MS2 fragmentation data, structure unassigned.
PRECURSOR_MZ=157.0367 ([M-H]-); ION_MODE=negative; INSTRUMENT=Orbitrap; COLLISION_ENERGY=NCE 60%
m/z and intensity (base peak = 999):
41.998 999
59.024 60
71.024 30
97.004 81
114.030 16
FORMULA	C4H6N4O3
SMILES	NC(=O)NC1NC(=O)NC1=O
NAME	allantoin
REPORTED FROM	Aristolochia mollissima, Aristolochia kaempferi, Solanum lycopersicum, Rhinacanthus nasutus and 32 more
